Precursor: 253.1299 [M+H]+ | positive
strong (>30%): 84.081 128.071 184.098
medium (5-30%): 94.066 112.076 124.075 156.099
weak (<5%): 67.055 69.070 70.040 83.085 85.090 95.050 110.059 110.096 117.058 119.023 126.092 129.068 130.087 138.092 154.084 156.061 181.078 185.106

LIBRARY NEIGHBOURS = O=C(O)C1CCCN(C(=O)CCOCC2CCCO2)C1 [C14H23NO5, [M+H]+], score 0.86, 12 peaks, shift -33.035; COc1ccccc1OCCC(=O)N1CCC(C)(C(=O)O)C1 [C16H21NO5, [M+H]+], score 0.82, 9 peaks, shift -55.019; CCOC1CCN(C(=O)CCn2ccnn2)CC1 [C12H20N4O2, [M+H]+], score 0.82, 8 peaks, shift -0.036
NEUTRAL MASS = 252.1222
FORMULA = C11H16N4O3
PRECURSOR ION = C11H17N4O3+
FRAGMENTS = 184.098 C9H14NO3+; 128.071 C6H10NO2+; 112.076 C6H10NO+; 94.066 C6H8N+; 84.081 C5H10N+
SMILES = O=C(O)C1CCCN(C(=O)CCn2cncn2)C1
NAME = 1-[3-(1H-1,2,4-triazol-1-yl)propanoyl]piperidine-3-carboxylic acid
INSTRUMENT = Bruker timsTOF Pro 2
COLLISION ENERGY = 40 eV
CCS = 153.9
